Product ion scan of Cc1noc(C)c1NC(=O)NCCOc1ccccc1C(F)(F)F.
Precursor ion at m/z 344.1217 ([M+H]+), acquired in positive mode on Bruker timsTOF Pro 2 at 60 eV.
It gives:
166.067[71%],
149.040[25%] = C9H6FO+,
146.061[100%] = C9H8NO+,
143.031[30%] = C7H5F2O+,
141.051[14%] = C8H7F2+,
120.044[63%],
119.049[21%] = C8H7O+,
118.066[17%] = C8H8N+,
113.071[60%] = C5H9N2O+,
102.034[19%],
96.045[59%] = C5H6NO+,
95.029[28%],
91.054[59%] = C7H7+,
86.060[87%],
72.045[16%] = C3H6NO+,
70.030[48%] = C3H4NO+
CCS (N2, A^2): 172.9
